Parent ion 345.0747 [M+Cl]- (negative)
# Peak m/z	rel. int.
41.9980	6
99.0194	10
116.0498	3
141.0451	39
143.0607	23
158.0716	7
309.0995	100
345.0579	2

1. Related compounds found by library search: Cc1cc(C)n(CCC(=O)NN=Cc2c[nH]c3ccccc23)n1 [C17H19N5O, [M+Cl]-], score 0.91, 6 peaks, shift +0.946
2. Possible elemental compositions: C9H11FN10O2 (+0.8 ppm), C10H19ClN4O5 (+2.9 ppm), C16H14N4O3 (-4.2 ppm); 23 CHNOPSFCl formulas within 5 ppm
3. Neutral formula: C16H14N4O3
4. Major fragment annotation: 158.0716 C9H8N3-; 143.0607 C9H7N2-; 141.0451 C9H5N2-; 99.0194 C3H3N2O2-; 41.9980 CNO-
5. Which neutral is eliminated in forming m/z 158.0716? C7H6ClNO3
6. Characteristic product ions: 41.9980 = cyanate
7. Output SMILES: O=C(CNC(=O)c1ccco1)NN=Cc1c[nH]c2ccccc12
8. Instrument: Orbitrap ID-X
9. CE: NCE 15/20/60 merged
